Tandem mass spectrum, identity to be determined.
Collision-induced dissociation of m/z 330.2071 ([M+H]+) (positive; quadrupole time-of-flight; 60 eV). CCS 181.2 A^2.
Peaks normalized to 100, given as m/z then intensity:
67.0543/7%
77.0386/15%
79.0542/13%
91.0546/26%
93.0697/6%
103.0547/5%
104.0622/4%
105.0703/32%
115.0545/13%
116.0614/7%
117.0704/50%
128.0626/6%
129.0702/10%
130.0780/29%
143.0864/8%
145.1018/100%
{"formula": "C20H27NO3", "groups": "amide, alcohol, benzene ring", "smiles": "O=C(Cc1ccc2c(c1)CCCC2)NC1CC(O)C12CCOCC2", "name": "N-[(1R,3R)-3-hydroxy-7-oxaspiro[3.5]nonan-1-yl]-2-(5,6,7,8-tetrahydronaphthalen-2-yl)acetamide"}
